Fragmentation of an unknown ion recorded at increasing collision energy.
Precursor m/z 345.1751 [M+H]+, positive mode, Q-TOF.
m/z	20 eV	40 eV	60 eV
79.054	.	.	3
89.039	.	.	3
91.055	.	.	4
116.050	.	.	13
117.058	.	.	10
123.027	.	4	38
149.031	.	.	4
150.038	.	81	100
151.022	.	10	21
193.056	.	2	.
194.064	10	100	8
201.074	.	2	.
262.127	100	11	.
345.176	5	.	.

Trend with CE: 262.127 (C15H20NOS+) dominant early, 150.038 (C8H8NS+) dominant late.
- Top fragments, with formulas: 262.127 C15H20NOS+, 194.064 C10H12NOS+, 151.022 C8H7OS+, 150.038 C8H8NS+, 123.027 C7H7S+, 117.058 C8H7N+, 116.050 C8H6N+
- Best-fit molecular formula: C18H24N4OS
- Inferred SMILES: Cc1ccc(SC2CCCC2)c(C(=O)NCCn2cnnc2C)c1
